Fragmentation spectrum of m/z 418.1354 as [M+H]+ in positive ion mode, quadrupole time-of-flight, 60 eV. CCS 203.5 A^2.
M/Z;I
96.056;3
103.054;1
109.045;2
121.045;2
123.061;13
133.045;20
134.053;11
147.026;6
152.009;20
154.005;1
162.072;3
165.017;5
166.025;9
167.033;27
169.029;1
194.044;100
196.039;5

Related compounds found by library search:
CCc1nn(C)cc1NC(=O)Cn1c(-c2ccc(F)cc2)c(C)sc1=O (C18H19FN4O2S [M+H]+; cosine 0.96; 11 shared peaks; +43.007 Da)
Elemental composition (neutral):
C19H20FN5O3S
Main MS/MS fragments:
194.044 C10H9FNS+; 96.056 C4H6N3+
Degrees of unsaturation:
12
Inferred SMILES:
Cc1sc(=O)n(CC(=O)Nc2ccn(CC(=O)N(C)C)n2)c1-c1ccc(F)cc1
